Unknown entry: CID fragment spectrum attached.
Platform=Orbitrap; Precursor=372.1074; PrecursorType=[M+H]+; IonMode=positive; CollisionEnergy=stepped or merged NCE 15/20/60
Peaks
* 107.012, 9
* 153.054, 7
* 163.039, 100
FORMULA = C19H17NO7
SMILES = COC(=O)c1ccc(C(=O)OC)c(NC(=O)c2ccc3c(c2)OCCO3)c1
